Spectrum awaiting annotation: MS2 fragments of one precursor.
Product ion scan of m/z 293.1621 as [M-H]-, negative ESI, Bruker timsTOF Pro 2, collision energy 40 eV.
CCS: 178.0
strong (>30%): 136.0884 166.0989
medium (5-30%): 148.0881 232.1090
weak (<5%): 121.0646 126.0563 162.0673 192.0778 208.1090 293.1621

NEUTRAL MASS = 294.1692
PRECURSOR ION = C14H21N4O3-
FRAGMENTS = 232.1090 C12H14N3O2-, 208.1090 C10H14N3O2-, 192.0778 C9H10N3O2-, 166.0989 C8H12N3O-, 162.0673 C8H8N3O-, 148.0881 C8H10N3-, 136.0884 C7H10N3-
FORMULA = C14H22N4O3
RDBE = 6
GROUPS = amide; secondary amine; morpholine; pyrazole
SMILES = O=C(CC1COCCN1)Nc1cc(C2CCOCC2)[nH]n1
